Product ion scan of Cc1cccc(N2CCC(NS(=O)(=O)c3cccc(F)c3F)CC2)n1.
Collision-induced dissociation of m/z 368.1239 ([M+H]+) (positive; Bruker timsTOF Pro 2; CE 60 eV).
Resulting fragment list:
* (92.0499) 581 = C6H6N+
* (93.0573) 96 = C6H7N+
* (94.0653) 47 = C6H8N+
* (108.0689) 55
* (121.0764) 999 = C7H9N2+
* (130.0651) 39 = C9H8N+
* (131.0684) 53
* (132.0707) 69
* (133.0767) 142
* (135.0924) 82
* (145.0768) 51
* (146.0838) 40 = C9H10N2+
* (147.0920) 456 = C9H11N2+
* (159.0922) 92 = C10H11N2+
* (173.1078) 90 = C11H13N2+
* (175.1234) 42 = C11H15N2+
Ion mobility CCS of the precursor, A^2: 176.4
